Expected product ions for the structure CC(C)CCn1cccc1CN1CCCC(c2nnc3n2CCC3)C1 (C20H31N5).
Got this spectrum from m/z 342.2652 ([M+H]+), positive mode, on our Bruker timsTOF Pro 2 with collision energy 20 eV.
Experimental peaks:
above 30% of base peak: 150.1281 [C10H16N+]
5-30%: 94.0653 [C6H8N+], 205.1452 [C11H17N4+]
below 5%: 342.2649 [C20H32N5+]
CCS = 187.1
